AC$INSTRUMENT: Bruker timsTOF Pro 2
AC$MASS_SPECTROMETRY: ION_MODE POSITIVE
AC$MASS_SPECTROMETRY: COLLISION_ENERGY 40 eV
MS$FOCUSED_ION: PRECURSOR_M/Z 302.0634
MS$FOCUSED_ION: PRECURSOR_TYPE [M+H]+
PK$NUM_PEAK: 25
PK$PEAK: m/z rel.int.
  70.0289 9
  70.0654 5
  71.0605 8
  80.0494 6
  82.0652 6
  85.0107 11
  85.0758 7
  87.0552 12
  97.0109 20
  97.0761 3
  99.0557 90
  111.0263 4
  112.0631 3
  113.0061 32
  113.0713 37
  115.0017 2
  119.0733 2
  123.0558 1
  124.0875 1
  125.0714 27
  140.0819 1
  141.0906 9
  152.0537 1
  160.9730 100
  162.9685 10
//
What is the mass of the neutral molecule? 301.0555
Candidate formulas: C13H10F3NO4 (-0.2 ppm), C11H15N3O3S2 (+2.1 ppm), C14H6F3N5 (-4.7 ppm), C9H6F3N7O2 (+8.7 ppm), C11H12FN3O4S (+9.5 ppm); 49 CHNOPSFCl formulas within 10 ppm
What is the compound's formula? C11H15N3O3S2
SMILES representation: Cc1ccsc1S(=O)(=O)N1CC(N2CCNC2=O)C1
